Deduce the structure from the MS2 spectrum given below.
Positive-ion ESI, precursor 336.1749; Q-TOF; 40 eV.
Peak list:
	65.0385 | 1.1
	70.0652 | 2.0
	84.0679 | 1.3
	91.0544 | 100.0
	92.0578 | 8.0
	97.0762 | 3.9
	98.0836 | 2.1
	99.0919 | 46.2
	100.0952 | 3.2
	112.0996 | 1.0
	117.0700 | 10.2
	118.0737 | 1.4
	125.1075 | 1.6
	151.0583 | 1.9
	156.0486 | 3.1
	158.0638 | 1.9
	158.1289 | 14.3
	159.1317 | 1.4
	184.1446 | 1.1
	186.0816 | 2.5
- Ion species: [M+H]+
- Anyone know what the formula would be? C17H25N3O2S
- 2D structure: CNC(=O)CN1CCN(C(=O)C(C)SCc2ccccc2)CC1
- What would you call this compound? 2-{4-[2-(benzylsulfanyl)propanoyl]piperazin-1-yl}-N-methylacetamide
